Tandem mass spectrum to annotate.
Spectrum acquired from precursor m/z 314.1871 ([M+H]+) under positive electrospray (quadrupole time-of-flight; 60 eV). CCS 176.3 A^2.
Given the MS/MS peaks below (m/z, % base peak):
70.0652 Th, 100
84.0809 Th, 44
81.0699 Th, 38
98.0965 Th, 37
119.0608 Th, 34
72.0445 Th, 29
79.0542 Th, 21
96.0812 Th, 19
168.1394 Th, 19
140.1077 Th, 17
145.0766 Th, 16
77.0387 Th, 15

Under [M+H]+, neutral M equals 314.1871 - 1.0073 = 313.1798 Da.
25 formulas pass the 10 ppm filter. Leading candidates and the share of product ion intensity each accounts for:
C15H24FN3O3 -1.1 ppm, 96%
C18H23N3O2 +2.5 ppm, 100%
C16H28NO3P -2.7 ppm, 87%
C11H20FN9O +7.5 ppm, 100%
C15H27N3O2S -8.2 ppm, 96%
Parsimony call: C18H23N3O2 (+2.5 ppm, RDBE 9) beats C11H20FN9O, which covers the fragments equally but needs more heteroatom kinds.
Main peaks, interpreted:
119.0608 C7H7N2+, loss of C11H17NO2
98.0965 C6H12N+, loss of C12H12N2O2
84.0809 C5H10N+, loss of C13H14N2O2
81.0699 C6H9+, loss of C12H15N3O2
70.0652 C4H8N+, loss of C14H16N2O2
Bond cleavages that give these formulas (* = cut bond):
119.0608 *n1cnc2ccccc21
81.0699 *C1CCCCC1*
Output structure CC(C(=O)N1CCOC2CCCCC21)n1cnc2ccccc21, formula C18H23N3O2.
